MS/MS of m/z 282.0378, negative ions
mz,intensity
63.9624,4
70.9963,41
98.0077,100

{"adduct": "[M-H]-", "neutral_mass": "283.0449", "formula": "C11H13N3O2S2", "precursor_ion": "C11H12N3O2S2-", "fragments": "98.0077 C4H4NS-; 63.9624 O2S-", "smiles": "Cc1csc(CNc2ccc(S(C)(=O)=O)nc2)n1", "instrument": "Bruker timsTOF Pro 2", "collision_energy": "60 eV", "ccs": "166.3"}
